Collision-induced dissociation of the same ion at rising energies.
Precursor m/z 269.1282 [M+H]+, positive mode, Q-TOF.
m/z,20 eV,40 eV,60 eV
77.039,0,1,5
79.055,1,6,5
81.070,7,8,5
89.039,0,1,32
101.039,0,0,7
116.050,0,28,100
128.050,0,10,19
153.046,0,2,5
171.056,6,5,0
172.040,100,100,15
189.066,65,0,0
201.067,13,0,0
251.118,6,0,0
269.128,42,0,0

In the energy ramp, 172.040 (C10H6NO2+) starts as the base peak and 116.050 (C8H6N+) ends as it.
Major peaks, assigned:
201.067 C11H9N2O2+; 189.066 C10H9N2O2+; 172.040 C10H6NO2+; 128.050 C9H6N+; 116.050 C8H6N+
Which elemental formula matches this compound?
C16H16N2O2
Molecular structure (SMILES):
O=C(NCC1C2CCC21)c1cc2ccccc2[nH]c1=O
Library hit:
N-({bicyclo[2.1.0]pentan-5-yl}methyl)-2-oxo-1,2-dihydroquinoline-3-carboxamide
